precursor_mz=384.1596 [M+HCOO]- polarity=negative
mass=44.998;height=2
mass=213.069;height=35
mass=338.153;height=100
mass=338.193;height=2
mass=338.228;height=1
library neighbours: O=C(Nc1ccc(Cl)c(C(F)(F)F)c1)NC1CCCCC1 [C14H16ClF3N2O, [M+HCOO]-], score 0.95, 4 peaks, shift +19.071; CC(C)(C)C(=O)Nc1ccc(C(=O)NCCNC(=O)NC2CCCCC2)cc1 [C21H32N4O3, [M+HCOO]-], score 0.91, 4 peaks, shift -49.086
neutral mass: 339.1617
formula: C16H25N3O3S
smiles: C1CCCCC1NC(=O)Nc1ccc(S(=O)(=O)NC(C)C)cc1
instrument: Orbitrap ID-X
collision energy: NCE 20%
